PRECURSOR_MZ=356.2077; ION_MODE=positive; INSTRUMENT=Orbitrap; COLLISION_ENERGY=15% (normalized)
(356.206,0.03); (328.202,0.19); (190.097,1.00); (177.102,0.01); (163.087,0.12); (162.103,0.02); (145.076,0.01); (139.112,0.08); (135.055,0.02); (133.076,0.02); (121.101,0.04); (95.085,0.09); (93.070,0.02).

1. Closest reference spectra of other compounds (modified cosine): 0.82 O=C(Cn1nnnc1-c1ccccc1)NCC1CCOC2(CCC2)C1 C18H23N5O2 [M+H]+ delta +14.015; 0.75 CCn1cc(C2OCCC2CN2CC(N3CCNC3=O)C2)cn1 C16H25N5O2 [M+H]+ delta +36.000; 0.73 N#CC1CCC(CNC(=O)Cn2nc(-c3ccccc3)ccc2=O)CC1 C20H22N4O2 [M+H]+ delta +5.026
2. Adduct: [M+H]+
3. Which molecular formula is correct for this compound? C19H25N5O2
4. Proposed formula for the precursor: C19H26N5O2+
5. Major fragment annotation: 139.112 C9H15O+; 121.101 C9H13+; 95.085 C7H11+
6. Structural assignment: Cc1ccc(-c2nnn(CC(=O)NC3CCCC34CCOCC4)n2)cc1
